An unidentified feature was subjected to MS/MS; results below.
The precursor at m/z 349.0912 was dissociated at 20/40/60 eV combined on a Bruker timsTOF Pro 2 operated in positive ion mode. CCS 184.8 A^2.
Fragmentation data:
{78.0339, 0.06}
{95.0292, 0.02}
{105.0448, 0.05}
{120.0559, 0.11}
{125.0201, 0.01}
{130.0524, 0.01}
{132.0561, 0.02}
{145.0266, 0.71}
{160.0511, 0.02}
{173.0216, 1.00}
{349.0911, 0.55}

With [M+H]+ as the ion type, we get M = 349.0912 - 1.0073 = 348.0839.
114 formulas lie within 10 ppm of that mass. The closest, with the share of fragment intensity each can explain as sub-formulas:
C9H11F3N10S -0.5 ppm, 100%
C11H9FN10O3 -1.1 ppm, 100%
C16H11F3N4O2 +1.5 ppm, 100%
Same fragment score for C16H11F3N4O2 and C9H11F3N10S; reported formula C16H11F3N4O2 (error +1.5 ppm, RDBE 12).
Fragment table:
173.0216 C8H4F3O+, loss of C8H8N4O
145.0266 C7H4F3+, loss of C9H8N4O2
120.0559 C6H6N3+, loss of C10H6F3NO2
78.0339 C5H4N+, loss of C11H8F3N3O2
Substructures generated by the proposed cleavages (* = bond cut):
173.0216 *C(=O)c1ccc(C(F)(F)F)cc1
145.0266 *c1ccc(C(F)(F)F)cc1
78.0339 *c1ccccn1
So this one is N-{[3-(pyridin-2-yl)-1,2,4-oxadiazol-5-yl]methyl}-4-(trifluoromethyl)benzamide, C16H11F3N4O2, with SMILES n1oc(CNC(=O)c2ccc(C(F)(F)F)cc2)nc1-c1ccccn1.
